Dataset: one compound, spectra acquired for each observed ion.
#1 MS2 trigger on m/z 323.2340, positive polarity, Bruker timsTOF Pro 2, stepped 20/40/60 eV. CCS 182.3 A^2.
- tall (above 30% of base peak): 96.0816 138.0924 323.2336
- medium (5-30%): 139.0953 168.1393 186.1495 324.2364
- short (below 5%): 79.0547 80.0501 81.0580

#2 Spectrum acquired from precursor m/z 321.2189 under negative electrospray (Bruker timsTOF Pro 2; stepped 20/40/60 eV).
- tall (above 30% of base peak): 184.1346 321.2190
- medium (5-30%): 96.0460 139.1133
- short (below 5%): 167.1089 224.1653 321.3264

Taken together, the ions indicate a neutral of 322.2267 from 323.2340 as [M+H]+, 322.2262 from 321.2189 as [M-H]-.
1. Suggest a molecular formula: C18H30N2O3
2. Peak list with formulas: from the [M-H]- precursor, 224.1653 C13H22NO2-; 184.1346 C10H18NO2-; 139.1133 C9H15O-; 96.0460 C5H6NO-
3. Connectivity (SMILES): c1(C(C)(C)NC(=O)C(O)C2CCCCCCC2)c(C)noc1C
4. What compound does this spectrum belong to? 2-cyclooctyl-N-[2-(3,5-dimethyl-1,2-oxazol-4-yl)propan-2-yl]-2-hydroxyacetamide
